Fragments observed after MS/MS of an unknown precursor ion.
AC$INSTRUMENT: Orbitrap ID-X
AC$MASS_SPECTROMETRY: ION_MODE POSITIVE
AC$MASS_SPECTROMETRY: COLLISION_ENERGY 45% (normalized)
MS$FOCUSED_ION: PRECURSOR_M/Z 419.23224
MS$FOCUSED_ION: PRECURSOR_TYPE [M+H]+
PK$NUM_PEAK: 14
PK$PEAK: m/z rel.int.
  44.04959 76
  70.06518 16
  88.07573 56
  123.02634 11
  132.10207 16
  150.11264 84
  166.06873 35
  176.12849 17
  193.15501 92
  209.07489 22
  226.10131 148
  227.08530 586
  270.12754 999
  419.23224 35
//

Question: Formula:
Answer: C18H34N4O5S
Question: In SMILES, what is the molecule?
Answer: NCCOCCOCCOCCNC(=O)CCCCC1SCC2NC(=O)NC21
Question: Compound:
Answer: Biotin-PEG3-Amine
